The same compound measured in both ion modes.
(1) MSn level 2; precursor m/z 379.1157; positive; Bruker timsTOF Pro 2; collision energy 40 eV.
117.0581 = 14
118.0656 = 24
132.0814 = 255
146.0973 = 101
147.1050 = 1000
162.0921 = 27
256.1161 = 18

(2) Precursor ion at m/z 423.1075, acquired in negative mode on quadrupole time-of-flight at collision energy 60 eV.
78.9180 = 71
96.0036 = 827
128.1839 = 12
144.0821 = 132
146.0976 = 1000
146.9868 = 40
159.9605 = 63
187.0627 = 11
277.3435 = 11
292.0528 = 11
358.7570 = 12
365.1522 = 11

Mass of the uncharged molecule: 378.1084 from 379.1157 as [M+H]+, 378.1093 from 423.1075 as [M+HCOO]-.
1. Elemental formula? C18H22N2O3S2
2. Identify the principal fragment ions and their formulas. from the [M+HCOO]- precursor, 146.0976 C10H12N-, 144.0821 C10H10N-, 96.0036 C5H4S-
3. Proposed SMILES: CCc1cccc2c1N(S(=O)(=O)c1ccc(CCNC(C)=O)s1)CC2
